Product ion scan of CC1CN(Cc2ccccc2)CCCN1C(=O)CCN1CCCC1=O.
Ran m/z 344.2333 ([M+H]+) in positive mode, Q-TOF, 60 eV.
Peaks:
69.034	6 C4H5O+;
70.065	23 C4H8N+;
91.055	62 C7H7+;
98.060	100 C5H8NO+;
112.076	4 C6H10NO+;
155.061	3;
156.068	7;
191.038	5
